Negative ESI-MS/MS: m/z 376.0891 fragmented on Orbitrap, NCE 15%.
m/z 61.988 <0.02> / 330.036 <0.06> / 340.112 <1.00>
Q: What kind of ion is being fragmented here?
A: [M+Cl]-
Q: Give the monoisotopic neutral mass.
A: 341.1198
Q: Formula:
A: C18H19N3O2S
Q: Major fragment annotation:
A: 340.112 C18H18N3O2S-
Q: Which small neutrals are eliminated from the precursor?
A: ClH (hydrogen chloride) to 340.112
Q: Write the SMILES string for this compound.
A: Cc1ccc(C)c(S(=O)(=O)N2CC(c3nc4ccccc4[nH]3)C2)c1
